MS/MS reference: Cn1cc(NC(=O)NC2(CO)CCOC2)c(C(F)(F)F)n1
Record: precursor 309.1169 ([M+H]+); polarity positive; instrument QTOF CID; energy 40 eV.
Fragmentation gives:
71.049 47 C4H7O+
83.049 61 C5H7O+
101.060 25 C5H9O2+
118.086 20 C5H12NO2+
146.052 45 C5H6F2N3+
149.046 100
169.052 29 C6H6FN4O+
172.032 83 C6H4F2N3O+
